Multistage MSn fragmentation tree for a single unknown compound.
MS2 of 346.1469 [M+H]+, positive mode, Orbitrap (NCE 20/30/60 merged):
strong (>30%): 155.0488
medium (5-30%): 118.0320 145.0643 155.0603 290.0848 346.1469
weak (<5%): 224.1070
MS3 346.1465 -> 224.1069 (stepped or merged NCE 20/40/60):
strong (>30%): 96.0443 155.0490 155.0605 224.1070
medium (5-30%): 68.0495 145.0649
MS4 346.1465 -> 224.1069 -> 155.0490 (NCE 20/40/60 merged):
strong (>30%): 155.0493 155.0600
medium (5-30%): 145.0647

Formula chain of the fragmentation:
C19H24NO3S+ -(C4H10O2S)-> C15H14NO+ -(C4H7N)-> C11H7O+
{"formula": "C19H23NO3S", "smiles": "CC(C)(C)S(=O)(=O)C1CCN(C(=O)c2ccc3ccccc3c2)C1"}
